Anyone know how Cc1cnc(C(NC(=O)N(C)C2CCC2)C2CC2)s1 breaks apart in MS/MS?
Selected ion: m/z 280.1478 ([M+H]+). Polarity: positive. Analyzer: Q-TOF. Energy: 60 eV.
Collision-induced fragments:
70.996	4
73.011	8
78.034	4	C5H4N+
104.050	9
112.023	27	C5H6NS+
117.058	5
118.066	10
136.022	19	C7H6NS+
137.030	100	C7H7NS+
139.027	6
150.038	56	C8H8NS+
152.053	19	C8H10NS+
CCS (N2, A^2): 164.7
